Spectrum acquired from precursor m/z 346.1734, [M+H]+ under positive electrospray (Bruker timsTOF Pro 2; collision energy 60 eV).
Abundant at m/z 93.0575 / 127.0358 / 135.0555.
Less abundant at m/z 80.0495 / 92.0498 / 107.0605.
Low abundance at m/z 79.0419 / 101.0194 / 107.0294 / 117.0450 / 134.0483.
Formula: C19H21F2N3O
Groups: urea, benzene ring, pyridine, aryl fluoride
Smiles: O=C(NCc1ccncc1)N(Cc1cc(F)ccc1F)C1CCCC1
